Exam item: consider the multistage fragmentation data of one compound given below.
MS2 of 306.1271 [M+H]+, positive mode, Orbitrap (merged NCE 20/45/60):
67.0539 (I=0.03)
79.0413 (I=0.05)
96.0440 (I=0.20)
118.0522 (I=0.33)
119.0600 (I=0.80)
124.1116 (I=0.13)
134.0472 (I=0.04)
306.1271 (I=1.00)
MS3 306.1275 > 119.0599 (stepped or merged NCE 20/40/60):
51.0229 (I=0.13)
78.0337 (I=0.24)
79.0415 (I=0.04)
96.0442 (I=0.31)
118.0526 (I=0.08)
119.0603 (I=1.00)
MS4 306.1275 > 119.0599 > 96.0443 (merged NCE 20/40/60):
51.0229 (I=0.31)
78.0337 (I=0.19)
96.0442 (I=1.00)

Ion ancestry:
C15H20N3O2S+ -(C8H13NO2S)-> C7H7N2+
1. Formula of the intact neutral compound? C15H19N3O2S
2. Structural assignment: S(=O)(=O)(c1cnc2ccccn12)N1CCCC(C2CC2)C1
